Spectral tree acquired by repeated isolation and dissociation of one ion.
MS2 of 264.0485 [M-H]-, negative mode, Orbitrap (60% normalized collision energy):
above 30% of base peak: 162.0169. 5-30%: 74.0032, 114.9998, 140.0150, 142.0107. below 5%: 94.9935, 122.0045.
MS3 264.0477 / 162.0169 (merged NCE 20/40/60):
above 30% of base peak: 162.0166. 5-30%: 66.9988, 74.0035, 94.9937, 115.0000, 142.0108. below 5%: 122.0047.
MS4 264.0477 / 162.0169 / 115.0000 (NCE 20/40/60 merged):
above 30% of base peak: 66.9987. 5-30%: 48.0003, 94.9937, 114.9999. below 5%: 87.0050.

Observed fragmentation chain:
C10H9F3NO4-, minus C4H6O3 gives C6H3F3NO-, minus CH2FN gives C5HF2O-
Question: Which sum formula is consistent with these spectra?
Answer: C10H10F3NO4
Question: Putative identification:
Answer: 2-hydroxy-2-methyl-3-[2-oxo-5-(trifluoromethyl)-1,2-dihydropyridin-1-yl]propanoic acid
Question: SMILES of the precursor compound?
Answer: CC(O)(Cn1cc(C(F)(F)F)ccc1=O)C(=O)O
